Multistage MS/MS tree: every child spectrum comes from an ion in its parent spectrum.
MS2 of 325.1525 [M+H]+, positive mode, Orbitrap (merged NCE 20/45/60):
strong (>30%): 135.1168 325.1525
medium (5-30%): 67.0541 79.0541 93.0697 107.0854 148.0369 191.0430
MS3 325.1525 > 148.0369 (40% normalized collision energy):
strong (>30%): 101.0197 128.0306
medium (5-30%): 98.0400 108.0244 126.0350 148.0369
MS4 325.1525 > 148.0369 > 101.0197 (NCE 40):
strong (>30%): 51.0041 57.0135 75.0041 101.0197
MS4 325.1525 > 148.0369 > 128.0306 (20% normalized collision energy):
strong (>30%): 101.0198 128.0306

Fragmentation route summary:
C17H20F3N2O+ -(C11H15NO)-> C6H5F3N+ -(CH2FN)-> C5H3F2+
C17H20F3N2O+ -(C11H15NO)-> C6H5F3N+ -(FH)-> C6H4F2N+
FORMULA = C17H19F3N2O
SMILES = O=C(Nc1ccc(F)c(F)c1F)NC12CC3CC(CC(C3)C1)C2
